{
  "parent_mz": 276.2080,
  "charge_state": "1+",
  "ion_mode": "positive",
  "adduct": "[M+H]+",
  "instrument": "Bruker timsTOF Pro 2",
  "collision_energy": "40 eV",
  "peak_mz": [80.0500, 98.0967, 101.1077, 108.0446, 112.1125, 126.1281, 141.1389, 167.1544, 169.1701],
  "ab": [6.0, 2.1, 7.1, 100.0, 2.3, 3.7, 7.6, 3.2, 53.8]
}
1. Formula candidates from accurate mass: C15H30ClNO (-3.2 ppm), C16H25N3O (+3.5 ppm), C13H29N3OS (-8.8 ppm); 6 CHNOPSFCl formulas within 10 ppm
2. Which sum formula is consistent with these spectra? C16H25N3O
3. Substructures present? amide; tertiary amine
4. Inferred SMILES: C1CCN(C(=O)c2c[nH]cc2C)CCN1CC1CCC1
5. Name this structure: 1-(cyclobutylmethyl)-4-(4-methyl-1H-pyrrole-3-carbonyl)-1,4-diazepane
